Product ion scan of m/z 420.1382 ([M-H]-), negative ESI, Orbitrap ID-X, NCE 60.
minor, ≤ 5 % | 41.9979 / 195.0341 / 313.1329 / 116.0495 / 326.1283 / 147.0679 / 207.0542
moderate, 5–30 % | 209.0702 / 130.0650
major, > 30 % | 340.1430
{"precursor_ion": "C23H22N3O3S-", "formula": "C23H23N3O3S", "rdbe": "14", "name": "1-(methylsulfonyl)-N-[4-(pyridin-4-ylmethyl)phenyl]-1,2,3,4-tetrahydroquinoline-6-carboxamide", "smiles": "O=C(Nc1ccc(Cc2ccncc2)cc1)c1ccc2c(c1)CCCN2S(C)(=O)=O"}
